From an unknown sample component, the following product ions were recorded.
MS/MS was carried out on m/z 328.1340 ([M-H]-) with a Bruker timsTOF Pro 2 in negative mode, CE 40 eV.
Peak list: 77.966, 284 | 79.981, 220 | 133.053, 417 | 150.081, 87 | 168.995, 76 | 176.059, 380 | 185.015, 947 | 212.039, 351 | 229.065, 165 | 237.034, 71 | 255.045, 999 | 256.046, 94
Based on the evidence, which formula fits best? C14H23N3O4S
Which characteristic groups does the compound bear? methoxy; sulfonamide; urea; benzene ring
Best-matching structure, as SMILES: COc1ccc(CCNC(=O)NC(C)(C)C)cc1S(N)(=O)=O
